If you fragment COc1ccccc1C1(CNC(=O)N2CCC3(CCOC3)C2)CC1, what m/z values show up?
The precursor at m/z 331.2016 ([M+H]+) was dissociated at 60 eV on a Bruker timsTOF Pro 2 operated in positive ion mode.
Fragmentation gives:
77.0390; 92.1 <C6H5+> | 79.0547; 72.5 <C6H7+> | 81.0703; 52.5 <C6H9+> | 91.0550; 100.0 <C7H7+> | 103.0550; 52.5 <C8H7+> | 105.0708; 69.2 <C8H9+> | 121.0659; 44.5 <C8H9O+> | 131.0500; 53.1 <C9H7O+>
Collision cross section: 180.5
